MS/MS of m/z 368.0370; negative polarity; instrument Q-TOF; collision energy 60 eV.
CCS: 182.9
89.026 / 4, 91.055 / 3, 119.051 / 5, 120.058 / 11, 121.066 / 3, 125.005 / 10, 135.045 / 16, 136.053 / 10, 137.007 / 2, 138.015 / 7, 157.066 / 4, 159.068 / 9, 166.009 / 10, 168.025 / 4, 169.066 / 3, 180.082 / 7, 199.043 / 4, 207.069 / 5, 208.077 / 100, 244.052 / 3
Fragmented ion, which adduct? [M-H]-. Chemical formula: C16H16ClNO5S. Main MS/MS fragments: 199.043 C9H11O3S-, 119.051 C8H7O-, 91.055 C7H7-. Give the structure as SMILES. COc1cc(C)c(S(=O)(=O)Nc2ccc(Cl)c(C(=O)O)c2)cc1C.
